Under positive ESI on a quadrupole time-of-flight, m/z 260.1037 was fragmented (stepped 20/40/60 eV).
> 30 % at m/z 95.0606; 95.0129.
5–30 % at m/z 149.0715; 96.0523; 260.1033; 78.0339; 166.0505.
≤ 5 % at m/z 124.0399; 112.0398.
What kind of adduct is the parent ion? [M+H]+
From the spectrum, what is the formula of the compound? C13H13N3O3
Which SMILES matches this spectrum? O=C(CCNC(=O)c1ccoc1)Nc1ccncc1
